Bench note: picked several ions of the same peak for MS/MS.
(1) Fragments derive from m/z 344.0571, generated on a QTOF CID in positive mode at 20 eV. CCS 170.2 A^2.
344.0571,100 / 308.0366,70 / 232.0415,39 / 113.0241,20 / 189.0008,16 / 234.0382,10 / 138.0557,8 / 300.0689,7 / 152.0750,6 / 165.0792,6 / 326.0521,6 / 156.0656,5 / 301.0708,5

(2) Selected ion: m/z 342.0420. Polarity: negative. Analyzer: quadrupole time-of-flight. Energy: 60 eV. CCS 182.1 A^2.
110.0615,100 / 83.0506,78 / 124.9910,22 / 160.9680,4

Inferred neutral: 343.0498 from 344.0571 as [M+H]+, 343.0493 from 342.0420 as [M-H]-
formula: C14H15Cl2N3O3
fragments: from the [M+H]+ precursor, 308.0366 C14H12Cl2N3O+, 232.0415 C9H12Cl2N3+, 189.0008 C7H7Cl2N2+, 138.0557 C7H8NO2+, 113.0241 C5H5O3+
smiles: O=C(O)C1(C(=O)N2CCN(c3ncc(Cl)cc3Cl)CC2)CC1
